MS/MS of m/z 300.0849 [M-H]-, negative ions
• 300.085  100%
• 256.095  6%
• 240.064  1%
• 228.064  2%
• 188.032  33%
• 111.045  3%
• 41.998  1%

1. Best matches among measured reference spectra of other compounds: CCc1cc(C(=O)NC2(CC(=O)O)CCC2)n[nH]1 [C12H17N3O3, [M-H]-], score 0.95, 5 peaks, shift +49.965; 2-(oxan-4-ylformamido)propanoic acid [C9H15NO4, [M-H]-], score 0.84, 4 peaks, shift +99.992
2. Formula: C14H14F3NO3
3. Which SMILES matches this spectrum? O=C(O)CC1(NC(=O)c2cccc(C(F)(F)F)c2)CCC1
4. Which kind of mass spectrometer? Orbitrap ID-X
5. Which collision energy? 20% (normalized)
